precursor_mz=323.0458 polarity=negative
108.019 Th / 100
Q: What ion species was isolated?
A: [M-H]-
Q: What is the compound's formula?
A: C15H9ClN6O
Q: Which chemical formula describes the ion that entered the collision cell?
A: C15H8ClN6O-
Q: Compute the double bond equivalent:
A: 14
Q: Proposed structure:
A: c1c(NC(=O)c2cc(C#N)ccc2Cl)cnn1-c1ncccn1
Q: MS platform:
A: Orbitrap ID-X
Q: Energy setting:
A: NCE 60
